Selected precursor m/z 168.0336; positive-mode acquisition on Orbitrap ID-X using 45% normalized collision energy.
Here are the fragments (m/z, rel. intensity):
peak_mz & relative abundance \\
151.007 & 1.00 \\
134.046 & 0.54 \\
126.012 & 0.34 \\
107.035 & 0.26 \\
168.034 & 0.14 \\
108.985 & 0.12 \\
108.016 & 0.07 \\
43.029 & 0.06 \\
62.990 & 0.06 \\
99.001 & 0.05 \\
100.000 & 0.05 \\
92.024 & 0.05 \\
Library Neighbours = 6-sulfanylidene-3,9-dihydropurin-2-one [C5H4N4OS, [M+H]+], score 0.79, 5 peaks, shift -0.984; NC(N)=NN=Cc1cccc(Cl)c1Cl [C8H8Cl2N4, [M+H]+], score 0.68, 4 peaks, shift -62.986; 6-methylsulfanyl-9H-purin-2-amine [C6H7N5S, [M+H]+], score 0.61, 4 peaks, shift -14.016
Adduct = [M+H]+
Formula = C5H5N5S
Fragments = 151.007 C5H3N4S+, 134.046 C5H4N5+
Groups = thiol; imidazole; pyrimidine
Smiles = Nc1nc(S)c2[nH]cnc2n1
Name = 6-Thioguanine
Reported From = Paris polyphylla
